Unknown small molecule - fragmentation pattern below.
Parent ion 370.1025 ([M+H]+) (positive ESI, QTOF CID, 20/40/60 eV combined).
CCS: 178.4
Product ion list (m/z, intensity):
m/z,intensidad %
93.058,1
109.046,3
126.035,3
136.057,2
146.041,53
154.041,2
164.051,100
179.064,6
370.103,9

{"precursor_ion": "C19H17FN3O2S+", "diagnostic_ions": "109.046 = fluorobenzyl", "formula": "C19H16FN3O2S", "rdbe": "13", "groups": "amide, lactam, nitrile, thioether, benzene ring, aryl fluoride", "smiles": "c12cc(F)ccc1C(C(=O)Nc1ccccc1SCCC#N)CC(=O)N2", "name": "N-{2-[(2-cyanoethyl)sulfanyl]phenyl}-7-fluoro-2-oxo-1,2,3,4-tetrahydroquinoline-4-carboxamide"}
